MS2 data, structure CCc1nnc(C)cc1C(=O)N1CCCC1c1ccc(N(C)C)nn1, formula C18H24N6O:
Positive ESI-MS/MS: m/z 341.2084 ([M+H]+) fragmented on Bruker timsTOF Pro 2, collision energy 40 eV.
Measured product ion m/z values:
133.078 137 C8H9N2+
149.072 171 C8H9N2O+
161.095 172
166.098 175 C8H12N3O+
174.103 99 C10H12N3+
176.119 999 C10H14N3+
178.098 106 C9H12N3O+
191.130 117 C10H15N4+
